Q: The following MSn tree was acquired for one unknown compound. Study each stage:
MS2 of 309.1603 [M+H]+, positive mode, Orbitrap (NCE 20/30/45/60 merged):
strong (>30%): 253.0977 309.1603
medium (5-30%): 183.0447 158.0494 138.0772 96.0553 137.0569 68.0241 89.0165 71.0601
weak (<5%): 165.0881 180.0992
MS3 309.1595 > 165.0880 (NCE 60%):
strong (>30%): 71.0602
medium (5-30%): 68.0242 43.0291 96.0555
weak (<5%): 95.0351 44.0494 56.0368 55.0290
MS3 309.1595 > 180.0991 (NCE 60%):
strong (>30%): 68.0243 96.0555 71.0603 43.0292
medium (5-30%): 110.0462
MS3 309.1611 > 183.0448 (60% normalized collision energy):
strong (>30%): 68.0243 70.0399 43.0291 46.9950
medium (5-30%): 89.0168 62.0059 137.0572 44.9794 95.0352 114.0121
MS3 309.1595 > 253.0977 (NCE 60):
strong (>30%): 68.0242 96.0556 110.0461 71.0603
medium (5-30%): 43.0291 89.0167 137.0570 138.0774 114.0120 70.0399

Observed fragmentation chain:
C12H21N8S+ -(C4H8)-> C8H13N8S+
- Formula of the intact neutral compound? C12H20N8S
- Name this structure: N2-TERT-BUTYL-N4-ETHYL-6-[3-(METHYLSULFANYL)-1H-1,2,4-TRIAZOL-1-YL]-1,3,5-TRIAZINE-2,4-DIAMINE
- Can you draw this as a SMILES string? CCNc1nc(NC(C)(C)C)nc(-n2cnc(SC)n2)n1
